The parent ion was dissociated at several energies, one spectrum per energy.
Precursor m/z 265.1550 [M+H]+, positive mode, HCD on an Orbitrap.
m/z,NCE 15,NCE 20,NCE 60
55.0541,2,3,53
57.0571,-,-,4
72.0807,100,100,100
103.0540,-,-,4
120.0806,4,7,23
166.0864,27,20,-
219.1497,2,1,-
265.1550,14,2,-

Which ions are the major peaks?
166.0864 C9H12NO2+, 120.0806 C8H10N+, 72.0807 C4H10N+, 55.0541 C4H7+
Provide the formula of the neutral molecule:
C14H20N2O3
Annotated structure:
CC(C)C(N)C(=O)NC(Cc1ccccc1)C(=O)O
Compound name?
H-val-phe-oh
